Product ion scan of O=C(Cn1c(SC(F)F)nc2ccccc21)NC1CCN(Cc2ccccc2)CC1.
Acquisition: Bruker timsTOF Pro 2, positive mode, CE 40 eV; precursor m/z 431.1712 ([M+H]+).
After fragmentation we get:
S (over 30%) at m/z 174.128 [C12H16N+],91.055 [C7H7+].
M (5 to 30%) at m/z 191.028 [C9H7N2OS+],163.033 [C8H7N2S+],381.175 [C21H25N4OS+],347.187 [C21H23N4O+].
CCS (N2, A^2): 197.0
